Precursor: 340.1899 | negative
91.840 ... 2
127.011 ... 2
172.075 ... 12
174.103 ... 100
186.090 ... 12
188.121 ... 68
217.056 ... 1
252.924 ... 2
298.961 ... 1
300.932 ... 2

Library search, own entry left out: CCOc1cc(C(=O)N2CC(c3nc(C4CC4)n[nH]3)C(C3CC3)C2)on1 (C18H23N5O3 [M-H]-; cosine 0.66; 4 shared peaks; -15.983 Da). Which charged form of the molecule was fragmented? [M-H]-. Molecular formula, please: C17H23N7O. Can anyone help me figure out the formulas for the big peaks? 188.121 C11H14N3-, 174.103 C10H12N3-. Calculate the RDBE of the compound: 10. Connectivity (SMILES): Cc1c(C(=O)N2CC(c3nc(C4CC4)n[nH]3)C(C3CC3)C2)nnn1C. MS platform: Bruker timsTOF Pro 2. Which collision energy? 40 eV. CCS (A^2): 195.0.
